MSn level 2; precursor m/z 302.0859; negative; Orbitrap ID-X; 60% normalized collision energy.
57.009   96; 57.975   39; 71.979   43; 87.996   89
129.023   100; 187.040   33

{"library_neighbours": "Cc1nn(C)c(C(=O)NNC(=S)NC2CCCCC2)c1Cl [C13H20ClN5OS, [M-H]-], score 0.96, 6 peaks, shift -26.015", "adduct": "[M-H]-", "formula": "C16H17NO3S", "fragments": "187.040 C11H7O3-, 129.023 C8H3NO-, 87.996 C6O-", "smiles": "O=C(Cc1ccsc1)NCC(O)c1ccc2c(c1)CCO2"}
